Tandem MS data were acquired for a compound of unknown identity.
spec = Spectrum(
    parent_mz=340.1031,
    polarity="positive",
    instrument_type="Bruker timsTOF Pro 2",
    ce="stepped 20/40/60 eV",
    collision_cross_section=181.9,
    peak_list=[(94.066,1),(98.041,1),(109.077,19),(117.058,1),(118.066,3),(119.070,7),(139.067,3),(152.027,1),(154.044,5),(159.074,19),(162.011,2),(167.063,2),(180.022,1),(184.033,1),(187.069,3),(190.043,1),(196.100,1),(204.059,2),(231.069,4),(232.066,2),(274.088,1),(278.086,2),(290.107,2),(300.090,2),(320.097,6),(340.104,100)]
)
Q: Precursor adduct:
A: [M+H]+
Q: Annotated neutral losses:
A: FH (hydrogen fluoride) to 320.097
Q: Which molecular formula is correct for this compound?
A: C16H16ClF2N3O
Q: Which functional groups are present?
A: amide; benzene ring; pyrazole; aryl chloride
Q: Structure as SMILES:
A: Cc1nn(C(F)F)c(C)c1CC(=O)N1CCc2c(Cl)cccc21
Q: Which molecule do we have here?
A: 1-(4-chloro-2,3-dihydro-1H-indol-1-yl)-2-[1-(difluoromethyl)-3,5-dimethyl-1H-pyrazol-4-yl]ethan-1-one
